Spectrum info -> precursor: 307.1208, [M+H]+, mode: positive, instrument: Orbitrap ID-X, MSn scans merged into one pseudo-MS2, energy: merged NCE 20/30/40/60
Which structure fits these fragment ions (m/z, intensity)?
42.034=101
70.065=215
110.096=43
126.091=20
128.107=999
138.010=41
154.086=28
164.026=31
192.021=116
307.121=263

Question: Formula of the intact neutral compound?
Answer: C16H19ClN2O2
Question: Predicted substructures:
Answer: tertiary amine; benzene ring; morpholine; aryl chloride
Question: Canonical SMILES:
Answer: CC1CN(Cc2cc(-c3ccc(Cl)cc3)no2)C(C)CO1
